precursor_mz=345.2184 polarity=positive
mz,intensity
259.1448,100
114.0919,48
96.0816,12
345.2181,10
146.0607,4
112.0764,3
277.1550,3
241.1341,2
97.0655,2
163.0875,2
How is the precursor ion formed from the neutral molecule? [M+H]+
Neutral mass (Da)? 344.2100
Identify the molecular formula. C20H28N2O3
Formula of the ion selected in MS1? C20H29N2O3+
Inferred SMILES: O(Cc1cccc(CNC(=O)NC2CC3CCC2O3)c1)C1CCCC1
Instrument: Bruker timsTOF Pro 2
Which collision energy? 20 eV
Collision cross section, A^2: 184.4
